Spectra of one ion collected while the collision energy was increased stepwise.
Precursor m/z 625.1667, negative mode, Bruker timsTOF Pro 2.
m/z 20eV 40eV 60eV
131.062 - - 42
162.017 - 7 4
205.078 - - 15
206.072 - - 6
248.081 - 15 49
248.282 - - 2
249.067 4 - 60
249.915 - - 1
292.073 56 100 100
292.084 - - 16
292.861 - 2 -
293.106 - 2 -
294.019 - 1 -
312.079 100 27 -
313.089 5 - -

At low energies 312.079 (C16H11FN3O3-) dominates the spectrum; 292.073 (C16H10N3O3-) does so at high energies.
Question: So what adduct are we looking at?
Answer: [2M-H]-
Question: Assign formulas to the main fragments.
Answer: 312.079 C16H11FN3O3-; 292.073 C16H10N3O3-; 131.062 C8H7N2-
Question: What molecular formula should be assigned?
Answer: C16H12FN3O3
Question: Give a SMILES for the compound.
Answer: O=C(Cc1n[nH]c2ccccc12)Nc1cc(C(=O)O)ccc1F
